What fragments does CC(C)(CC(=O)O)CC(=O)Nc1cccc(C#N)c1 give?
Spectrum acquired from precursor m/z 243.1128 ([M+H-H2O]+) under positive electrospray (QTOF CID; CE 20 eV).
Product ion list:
Tall (30-100%): 215.1181
Medium (5-30%): 243.1123 / 173.1076 / 145.0401 / 83.0491 / 71.0860
Short (0-5%): 201.1034 / 159.0916
